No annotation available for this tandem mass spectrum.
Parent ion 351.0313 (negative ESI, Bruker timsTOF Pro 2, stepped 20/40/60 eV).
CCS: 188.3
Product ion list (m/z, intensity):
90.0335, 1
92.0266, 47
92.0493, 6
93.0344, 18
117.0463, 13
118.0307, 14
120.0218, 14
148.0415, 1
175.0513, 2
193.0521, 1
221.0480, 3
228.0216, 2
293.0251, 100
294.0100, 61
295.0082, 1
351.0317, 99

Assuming [M-H]-, what neutral mass results? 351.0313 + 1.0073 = 352.0386 Da.
154 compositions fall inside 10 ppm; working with C16H14Cl2N2O3 (+1.2 ppm; RDBE 10).
The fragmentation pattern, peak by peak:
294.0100 C14H10Cl2NO2-, loss of C2H3NO
118.0307 C7H4NO-, loss of C9H9Cl2NO2
93.0344 C6H5O-, loss of C10H8Cl2N2O2
92.0493 C6H6N-, loss of C10H7Cl2NO3
Substructure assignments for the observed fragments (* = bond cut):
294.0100 *Oc1ccc(C(=O)NCc2ccc(Cl)cc2Cl)cc1
118.0307 *NC(=O)c1ccc(*)cc1
93.0344 *Oc1ccc(*)cc1
The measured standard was 4-(carbamoylmethoxy)-N-[(2,4-dichlorophenyl)methyl]benzamide (C16H14Cl2N2O3), SMILES NC(=O)COc1ccc(C(=O)NCc2ccc(Cl)cc2Cl)cc1.
